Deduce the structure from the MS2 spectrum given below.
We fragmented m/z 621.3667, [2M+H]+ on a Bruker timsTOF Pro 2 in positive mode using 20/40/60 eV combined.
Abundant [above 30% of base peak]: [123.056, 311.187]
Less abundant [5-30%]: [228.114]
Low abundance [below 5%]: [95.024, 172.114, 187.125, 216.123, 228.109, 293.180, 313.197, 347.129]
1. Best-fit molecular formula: C18H22N4O
2. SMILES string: CCn1cc(C(=O)N2CC3CCCN3Cc3ccccc32)cn1
